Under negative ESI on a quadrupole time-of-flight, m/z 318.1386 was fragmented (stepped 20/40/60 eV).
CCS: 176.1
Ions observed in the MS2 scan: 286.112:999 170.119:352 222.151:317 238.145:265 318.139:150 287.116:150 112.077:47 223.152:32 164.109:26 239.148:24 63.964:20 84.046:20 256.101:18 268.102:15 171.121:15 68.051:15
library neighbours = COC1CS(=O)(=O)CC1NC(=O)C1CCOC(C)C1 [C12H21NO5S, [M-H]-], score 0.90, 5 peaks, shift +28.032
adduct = [M-H]-
candidate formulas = C9H24Cl2FN7 (+1.4 ppm), C14H25NO5S (+1.7 ppm), C9H20F3N5O4 (-2.7 ppm), C16H22N3O2P (+2.9 ppm); 33 CHNOPSFCl formulas within 10 ppm
formula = C14H25NO5S
neutral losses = CH4O (methanol) to 286.112
smiles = COC1CS(=O)(=O)CC1NC(=O)C1CC(C)(C)OC1(C)C
